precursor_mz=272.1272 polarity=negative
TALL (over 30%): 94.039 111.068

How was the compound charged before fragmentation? [M-H]-. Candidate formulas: C9H16FN7O2 (-1.7 ppm), C12H15N7O (+2.4 ppm), C8H20FN3O6 (+3.2 ppm), C11H20ClN5O (-4.3 ppm); 18 CHNOPSFCl formulas within 10 ppm. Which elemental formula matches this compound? C12H15N7O. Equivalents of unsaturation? 9. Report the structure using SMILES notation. CC(NC(=O)Nc1ccc(C2CC2)nn1)c1nc[nH]n1. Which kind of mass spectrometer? Bruker timsTOF Pro 2. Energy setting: 40 eV. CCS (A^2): 191.9.
